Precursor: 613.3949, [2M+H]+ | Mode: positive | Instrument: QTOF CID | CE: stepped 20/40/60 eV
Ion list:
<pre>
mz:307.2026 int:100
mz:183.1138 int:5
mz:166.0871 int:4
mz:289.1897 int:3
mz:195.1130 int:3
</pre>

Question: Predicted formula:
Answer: C17H26N2O3
Question: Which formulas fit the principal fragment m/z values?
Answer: 307.2026 C17H27N2O3+; 289.1897 C17H25N2O2+; 183.1138 C9H15N2O2+; 166.0871 C9H12NO2+
Question: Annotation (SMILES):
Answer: Cc1nc(CC(C)C)oc1C(=O)N1CCC(O)C12CCCC2
